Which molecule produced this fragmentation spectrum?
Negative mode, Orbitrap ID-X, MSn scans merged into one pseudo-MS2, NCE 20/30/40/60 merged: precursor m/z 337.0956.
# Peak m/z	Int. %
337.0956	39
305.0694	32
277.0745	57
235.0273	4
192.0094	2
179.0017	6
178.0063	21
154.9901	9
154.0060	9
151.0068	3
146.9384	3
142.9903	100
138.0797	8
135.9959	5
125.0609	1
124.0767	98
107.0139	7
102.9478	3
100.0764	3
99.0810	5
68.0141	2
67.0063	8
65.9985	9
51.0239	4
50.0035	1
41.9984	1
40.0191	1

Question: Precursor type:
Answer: [M-H]-
Question: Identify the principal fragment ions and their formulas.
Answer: 305.0694 C15H14ClN2O3-; 277.0745 C14H14ClN2O2-; 179.0017 C8H4ClN2O-; 178.0063 C9H5ClNO-; 154.0060 C7H5ClNO-; 138.0797 C7H10N2O-; 124.0767 C7H10NO-; 65.9985 C3NO-
Question: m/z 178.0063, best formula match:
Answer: C9H5ClNO-
Question: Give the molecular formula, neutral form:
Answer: C16H19ClN2O4
Question: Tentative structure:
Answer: COC(=O)C1=NN(C(=O)c2cccc(Cl)c2)C(O)(C(C)(C)C)C1
